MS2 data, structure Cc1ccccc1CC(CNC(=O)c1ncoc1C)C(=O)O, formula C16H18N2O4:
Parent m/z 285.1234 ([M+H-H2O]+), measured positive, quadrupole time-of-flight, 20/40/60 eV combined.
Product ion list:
91.0549:43[C7H7+] 110.0245:93[C5H4NO2+] 115.0534:11[C9H7+] 116.0621:22[C9H8+] 127.0510:23[C5H7N2O2+] 131.0862:44[C10H11+] 139.0504:15[C6H7N2O2+] 159.0814:100[C11H11O+]
